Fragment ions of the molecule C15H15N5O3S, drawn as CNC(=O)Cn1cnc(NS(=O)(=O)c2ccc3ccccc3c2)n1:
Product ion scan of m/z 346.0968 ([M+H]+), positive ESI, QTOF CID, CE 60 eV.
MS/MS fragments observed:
minor (0-5%) | 194.072 169.075 168.068 155.080 140.050 126.047 [C10H6+] 77.038 [C6H5+] 72.044 [C3H6NO+]
intermediate (5-30%) | 209.082 182.073 167.062 155.061 115.055
dominant (30-100%) | 127.055 [C10H7+] 97.052 [C3H5N4+]
Ion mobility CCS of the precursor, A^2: 183.6
